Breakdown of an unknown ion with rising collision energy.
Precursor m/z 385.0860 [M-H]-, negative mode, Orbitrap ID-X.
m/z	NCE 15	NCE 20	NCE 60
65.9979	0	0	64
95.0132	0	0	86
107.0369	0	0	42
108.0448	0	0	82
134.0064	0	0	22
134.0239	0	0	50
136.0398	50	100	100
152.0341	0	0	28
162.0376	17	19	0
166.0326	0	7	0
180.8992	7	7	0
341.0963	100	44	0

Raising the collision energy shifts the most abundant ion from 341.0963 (C18H17N2O3S-) to 136.0398 (C7H6NO2-).
Q: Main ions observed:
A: 341.0963 C18H17N2O3S-, 162.0376 C9H8NS-, 152.0341 C7H6NO3-, 136.0398 C7H6NO2-, 134.0239 C7H4NO2-, 134.0064 C7H4NS-, 108.0448 C6H6NO-, 107.0369 C6H5NO-
Q: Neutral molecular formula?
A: C19H18N2O5S
Q: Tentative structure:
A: CSc1ccccc1C(=O)NCC1CN(c2ccc3c(c2)OCO3)C(=O)O1
